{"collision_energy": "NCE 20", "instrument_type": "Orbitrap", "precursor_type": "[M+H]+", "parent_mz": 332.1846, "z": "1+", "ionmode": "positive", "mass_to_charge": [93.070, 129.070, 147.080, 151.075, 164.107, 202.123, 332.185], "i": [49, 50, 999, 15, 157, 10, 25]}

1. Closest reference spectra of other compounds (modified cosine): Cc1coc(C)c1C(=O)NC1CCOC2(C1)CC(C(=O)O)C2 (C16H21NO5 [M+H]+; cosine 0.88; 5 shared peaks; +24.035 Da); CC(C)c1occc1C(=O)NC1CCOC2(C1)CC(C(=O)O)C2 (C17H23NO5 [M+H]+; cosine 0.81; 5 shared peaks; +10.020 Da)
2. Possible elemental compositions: C13H26N5O3P (0.0 ppm), C14H25F4NO3 (+0.8 ppm), C12H22FN7O3 (+1.5 ppm), C9H23F2N7O4 (-1.9 ppm), C19H25NO4 (-3.1 ppm); 14 CHNOPSFCl formulas within 5 ppm
3. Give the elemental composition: C19H25NO4
4. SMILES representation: CC(C)c1ccccc1C(=O)NC1CCOC2(C1)CC(C(=O)O)C2
